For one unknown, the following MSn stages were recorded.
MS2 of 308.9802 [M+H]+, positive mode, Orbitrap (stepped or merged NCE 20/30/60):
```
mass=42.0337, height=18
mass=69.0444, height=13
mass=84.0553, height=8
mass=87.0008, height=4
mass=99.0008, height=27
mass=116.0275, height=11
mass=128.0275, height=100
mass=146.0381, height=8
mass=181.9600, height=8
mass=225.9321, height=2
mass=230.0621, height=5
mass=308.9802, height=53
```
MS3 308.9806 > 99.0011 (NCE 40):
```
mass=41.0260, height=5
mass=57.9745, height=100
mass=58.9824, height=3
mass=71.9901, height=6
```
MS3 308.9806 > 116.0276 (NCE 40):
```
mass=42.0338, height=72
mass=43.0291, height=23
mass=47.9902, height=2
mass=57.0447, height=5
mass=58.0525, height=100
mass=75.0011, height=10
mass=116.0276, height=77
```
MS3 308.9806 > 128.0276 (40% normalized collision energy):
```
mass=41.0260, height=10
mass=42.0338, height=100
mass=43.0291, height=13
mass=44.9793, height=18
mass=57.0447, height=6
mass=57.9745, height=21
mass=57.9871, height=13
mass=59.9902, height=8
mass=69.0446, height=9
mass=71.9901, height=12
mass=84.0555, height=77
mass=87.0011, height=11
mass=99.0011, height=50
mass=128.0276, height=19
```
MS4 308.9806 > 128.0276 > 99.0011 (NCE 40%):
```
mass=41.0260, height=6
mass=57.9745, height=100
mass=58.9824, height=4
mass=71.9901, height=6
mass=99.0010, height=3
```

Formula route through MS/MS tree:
C11H10BrN4S+ -(C8H7BrN2)-> C3H3N2S+
C11H10BrN4S+ -(C8H4BrN)-> C3H6N3S+
C11H10BrN4S+ -(C7H4BrN)-> C4H6N3S+ -(CH3N)-> C3H3N2S+
Question: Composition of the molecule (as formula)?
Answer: C11H9BrN4S
Question: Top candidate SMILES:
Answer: Cc1nnc2n1N=C(c1ccc(Br)cc1)CS2
